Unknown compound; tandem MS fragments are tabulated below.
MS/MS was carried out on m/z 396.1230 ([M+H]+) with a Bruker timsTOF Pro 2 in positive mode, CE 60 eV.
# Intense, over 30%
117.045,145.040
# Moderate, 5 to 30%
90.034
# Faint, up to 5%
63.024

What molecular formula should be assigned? C20H18ClN5O2
Best-matching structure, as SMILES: CCCN(Cc1nc2cc(Cl)ccc2c(=O)[nH]1)C(=O)c1ccn2ccnc2c1
